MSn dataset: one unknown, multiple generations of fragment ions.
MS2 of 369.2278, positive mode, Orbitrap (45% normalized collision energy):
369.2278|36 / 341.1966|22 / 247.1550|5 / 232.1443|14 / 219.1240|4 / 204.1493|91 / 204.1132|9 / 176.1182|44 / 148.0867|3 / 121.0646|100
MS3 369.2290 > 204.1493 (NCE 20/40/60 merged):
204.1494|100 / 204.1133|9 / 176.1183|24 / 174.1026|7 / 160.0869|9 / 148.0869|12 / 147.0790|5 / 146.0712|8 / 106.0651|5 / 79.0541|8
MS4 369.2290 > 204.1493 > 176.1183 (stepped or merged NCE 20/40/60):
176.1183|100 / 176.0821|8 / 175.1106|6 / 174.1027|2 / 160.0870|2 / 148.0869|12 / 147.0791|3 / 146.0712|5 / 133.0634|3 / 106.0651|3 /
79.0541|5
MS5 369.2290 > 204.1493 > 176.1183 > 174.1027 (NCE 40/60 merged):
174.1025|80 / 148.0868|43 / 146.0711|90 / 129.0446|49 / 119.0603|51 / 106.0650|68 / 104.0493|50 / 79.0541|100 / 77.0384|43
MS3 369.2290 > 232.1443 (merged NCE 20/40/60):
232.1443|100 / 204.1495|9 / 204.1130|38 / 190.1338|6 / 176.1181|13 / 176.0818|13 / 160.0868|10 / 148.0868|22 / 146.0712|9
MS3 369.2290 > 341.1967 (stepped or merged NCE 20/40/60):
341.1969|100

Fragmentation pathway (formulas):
C21H29N4O2+ -(C9H11NO2)-> C12H18N3+ -(C2H4)-> C10H14N3+ -(H2)-> C10H12N3+
C21H29N4O2+ -(C8H11NO)-> C13H18N3O+
C21H29N4O2+ -(C2H4)-> C19H25N4O2+
Identify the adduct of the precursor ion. [M+H]+. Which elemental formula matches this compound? C21H28N4O2. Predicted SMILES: N(CC)(CC)c1ncc2c(n1)CCC(C(=O)NCc1cccc(OC)c1)C2. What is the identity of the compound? 2-(DIETHYLAMINO)-N-[(3-METHOXYPHENYL)METHYL]-5,6,7,8-TETRAHYDROQUINAZOLINE-6-CARBOXAMIDE.
